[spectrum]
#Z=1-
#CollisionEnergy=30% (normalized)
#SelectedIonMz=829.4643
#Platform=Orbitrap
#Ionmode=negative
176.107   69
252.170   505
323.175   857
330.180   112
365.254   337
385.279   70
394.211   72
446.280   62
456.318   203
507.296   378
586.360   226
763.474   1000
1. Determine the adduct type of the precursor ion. [M+Cl]-
2. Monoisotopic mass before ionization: 794.4942
3. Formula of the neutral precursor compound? C43H66N6O8
4. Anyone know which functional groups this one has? ester; amide; alcohol; methoxy; tertiary amine; benzene ring
5. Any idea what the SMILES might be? CCN(CC)CCCCC(NC(=O)C(CC(C)C)NC(=O)C(C)NC(=O)C(Cc1ccccc1)NC(=O)c1ccc(C(C)(C)C)cc1)C(=O)NC(CO)C(=O)OC
